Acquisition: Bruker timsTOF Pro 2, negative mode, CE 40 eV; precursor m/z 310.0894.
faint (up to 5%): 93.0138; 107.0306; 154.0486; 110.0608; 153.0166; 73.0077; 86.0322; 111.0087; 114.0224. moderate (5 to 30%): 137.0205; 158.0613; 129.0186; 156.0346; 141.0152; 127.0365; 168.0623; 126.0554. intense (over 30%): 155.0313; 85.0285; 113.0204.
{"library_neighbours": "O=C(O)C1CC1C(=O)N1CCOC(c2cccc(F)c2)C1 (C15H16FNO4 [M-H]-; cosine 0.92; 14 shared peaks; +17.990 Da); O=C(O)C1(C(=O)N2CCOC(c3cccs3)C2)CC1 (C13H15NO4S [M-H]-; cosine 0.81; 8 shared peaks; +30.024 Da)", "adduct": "[M-H]-", "formula": "C15H15F2NO4", "fragments": "168.0623 C9H8F2N-, 158.0613 C10H8NO-, 155.0313 C8H5F2O-, 141.0152 C7H3F2O-, 137.0205 C8H3F2-, 127.0365 C7H5F2-, 113.0204 C6H3F2-, 85.0285 C4H5O2-", "rdbe": "8", "smiles": "O=C(O)C1CC1C(=O)N1CCOC(c2ccc(F)c(F)c2)C1"}
